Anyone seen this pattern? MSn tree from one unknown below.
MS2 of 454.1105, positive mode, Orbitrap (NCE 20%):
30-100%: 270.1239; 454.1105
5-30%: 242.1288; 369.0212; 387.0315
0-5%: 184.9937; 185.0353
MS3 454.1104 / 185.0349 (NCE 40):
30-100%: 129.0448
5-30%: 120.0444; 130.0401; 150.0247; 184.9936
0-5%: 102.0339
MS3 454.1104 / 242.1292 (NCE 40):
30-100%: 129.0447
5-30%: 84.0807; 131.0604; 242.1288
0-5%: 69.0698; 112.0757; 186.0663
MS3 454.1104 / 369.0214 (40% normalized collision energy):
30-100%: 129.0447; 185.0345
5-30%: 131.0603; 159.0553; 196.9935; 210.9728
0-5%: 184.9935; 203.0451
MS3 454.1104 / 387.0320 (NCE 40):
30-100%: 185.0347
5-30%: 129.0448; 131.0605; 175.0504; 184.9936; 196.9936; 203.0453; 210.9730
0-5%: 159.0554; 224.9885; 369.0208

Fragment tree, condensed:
C22H21ClN5O2S+, minus C12H16ClN3S gives C10H5N2O2+
C22H21ClN5O2S+, minus C8H5ClN2OS gives C14H16N3O+
C22H21ClN5O2S+, minus C5H11N gives C17H10ClN4O2S+
C22H21ClN5O2S+, minus C2H11O2 gives C20H10ClN5S+
Question: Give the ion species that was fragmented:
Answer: [M+H]+
Question: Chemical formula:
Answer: C22H20ClN5O2S
Question: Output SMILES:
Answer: O=C(Cn1nc(C(=O)N2CCCCC2)c2ccccc21)Nc1nc2ccc(Cl)cc2s1
Question: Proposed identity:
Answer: N~1~-(6-CHLORO-1,3-BENZOTHIAZOL-2-YL)-2-[3-(PIPERIDINOCARBONYL)-1H-INDAZOL-1-YL]ACETAMIDE
